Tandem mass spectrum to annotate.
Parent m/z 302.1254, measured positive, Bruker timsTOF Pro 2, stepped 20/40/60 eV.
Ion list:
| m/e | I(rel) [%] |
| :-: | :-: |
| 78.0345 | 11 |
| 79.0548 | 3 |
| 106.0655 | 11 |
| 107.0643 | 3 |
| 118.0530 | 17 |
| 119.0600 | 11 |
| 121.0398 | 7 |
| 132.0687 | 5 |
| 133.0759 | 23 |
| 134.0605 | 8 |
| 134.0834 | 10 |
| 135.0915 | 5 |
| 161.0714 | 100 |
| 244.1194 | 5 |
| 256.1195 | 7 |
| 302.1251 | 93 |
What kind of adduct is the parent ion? [M+H]+
So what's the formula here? C14H15N5O3
Which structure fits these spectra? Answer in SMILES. c1c(NC(=O)c2ccc(NC3CC3)nc2)cnn1CC(=O)O
